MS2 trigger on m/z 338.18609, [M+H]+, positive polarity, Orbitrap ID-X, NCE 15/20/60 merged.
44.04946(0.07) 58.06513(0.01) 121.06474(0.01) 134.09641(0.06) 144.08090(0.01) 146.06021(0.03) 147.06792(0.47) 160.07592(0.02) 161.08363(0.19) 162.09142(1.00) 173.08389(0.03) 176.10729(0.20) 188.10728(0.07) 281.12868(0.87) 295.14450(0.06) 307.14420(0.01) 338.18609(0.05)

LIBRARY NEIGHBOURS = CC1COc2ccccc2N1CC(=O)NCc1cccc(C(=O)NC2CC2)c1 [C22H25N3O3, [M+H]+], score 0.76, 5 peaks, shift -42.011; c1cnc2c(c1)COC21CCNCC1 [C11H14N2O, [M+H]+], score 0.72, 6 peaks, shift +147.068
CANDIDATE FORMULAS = C20H23N3O2 (-0.6 ppm), C11H25FN7O2P (-1.0 ppm), C15H24ClN7 (+1.9 ppm); 14 CHNOPSFCl formulas within 5 ppm
FORMULA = C20H23N3O2
GROUPS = tertiary amine; aniline nitrogen; carbamate; benzene ring; pyrrolidine
NAME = Phenserine
SMILES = C12N(C)CCC1(C)c1cc(OC(=O)Nc3ccccc3)ccc1N2C
